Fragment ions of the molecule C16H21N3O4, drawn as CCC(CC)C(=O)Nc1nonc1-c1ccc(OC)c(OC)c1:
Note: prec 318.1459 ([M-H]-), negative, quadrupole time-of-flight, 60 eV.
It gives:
m/z, Abundance, label
68.0019, 12, C2N2O-
95.0253, 39, 
110.0493, 5, 
139.0881, 100, 
